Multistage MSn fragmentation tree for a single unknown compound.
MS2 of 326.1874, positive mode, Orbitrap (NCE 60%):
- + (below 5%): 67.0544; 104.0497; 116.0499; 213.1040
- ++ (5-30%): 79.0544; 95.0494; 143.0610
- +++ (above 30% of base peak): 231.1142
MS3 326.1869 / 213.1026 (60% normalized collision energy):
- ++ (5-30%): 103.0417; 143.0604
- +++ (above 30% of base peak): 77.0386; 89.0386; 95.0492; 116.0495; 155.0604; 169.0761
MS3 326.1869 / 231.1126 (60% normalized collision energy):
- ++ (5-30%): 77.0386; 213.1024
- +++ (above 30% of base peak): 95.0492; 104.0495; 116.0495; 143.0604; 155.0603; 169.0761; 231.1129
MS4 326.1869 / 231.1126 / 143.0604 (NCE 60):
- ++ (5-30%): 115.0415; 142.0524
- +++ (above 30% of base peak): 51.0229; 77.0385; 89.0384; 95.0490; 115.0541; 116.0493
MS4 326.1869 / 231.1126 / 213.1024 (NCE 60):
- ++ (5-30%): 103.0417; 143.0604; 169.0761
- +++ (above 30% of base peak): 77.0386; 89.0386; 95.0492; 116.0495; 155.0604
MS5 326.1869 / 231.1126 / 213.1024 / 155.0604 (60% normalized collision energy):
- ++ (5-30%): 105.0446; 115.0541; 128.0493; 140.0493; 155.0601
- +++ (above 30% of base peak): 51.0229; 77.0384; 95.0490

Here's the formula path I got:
C19H24N3O2+, minus C6H11NO gives C13H13N2O+
C19H24N3O2+, minus C6H9N gives C13H15N2O2+, minus C4H8O2 gives C9H7N2+
C19H24N3O2+, minus C6H9N gives C13H15N2O2+, minus H2O gives C13H13N2O+, minus C3H6O gives C10H7N2+
- State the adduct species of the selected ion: [M+H]+
- What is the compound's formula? C19H23N3O2
- Structure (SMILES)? n1(-c2ccccc2)nc(C(=O)NC2C=CC(CO)C2)cc1C(C)C
